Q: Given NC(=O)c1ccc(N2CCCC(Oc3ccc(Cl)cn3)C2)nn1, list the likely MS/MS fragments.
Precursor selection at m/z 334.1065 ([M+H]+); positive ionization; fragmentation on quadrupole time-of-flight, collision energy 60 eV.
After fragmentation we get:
<p m="79.0297" h="45"/>, <p m="93.0452" h="14"/>, <p m="105.0450" h="16"/>, <p m="106.0417" h="19"/>, <p m="107.0610" h="19"/>
<p m="117.0451" h="17"/>, <p m="117.0577" h="10"/>, <p m="120.0560" h="100"/>, <p m="132.0560" h="37"/>, <p m="134.0713" h="12"/>
<p m="151.0617" h="81"/>, <p m="154.0057" h="20"/>, <p m="162.1032" h="23"/>, <p m="163.0617" h="20"/>, <p m="177.0775" h="74"/>
<p m="205.1089" h="46"/>
Collision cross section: 175.4
